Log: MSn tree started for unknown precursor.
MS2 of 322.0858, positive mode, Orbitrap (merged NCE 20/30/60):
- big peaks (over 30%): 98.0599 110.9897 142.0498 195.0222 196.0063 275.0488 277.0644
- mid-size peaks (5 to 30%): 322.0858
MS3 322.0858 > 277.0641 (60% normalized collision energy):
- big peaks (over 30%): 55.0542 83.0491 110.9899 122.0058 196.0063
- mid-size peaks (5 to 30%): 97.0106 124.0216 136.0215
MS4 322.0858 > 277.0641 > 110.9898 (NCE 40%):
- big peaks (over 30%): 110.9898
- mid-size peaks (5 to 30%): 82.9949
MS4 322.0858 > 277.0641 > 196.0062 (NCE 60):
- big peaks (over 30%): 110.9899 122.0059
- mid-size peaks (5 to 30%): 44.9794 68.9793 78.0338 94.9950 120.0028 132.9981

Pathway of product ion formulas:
C14H16N3O4S+ -(CH3NO)-> C13H13N2O3S+
Adduct: [M+H]+
Formula: C14H15N3O4S
Smiles: c1(-c2cc(C(=O)N3CCC(O)(C(N)=O)CC3)no2)cccs1
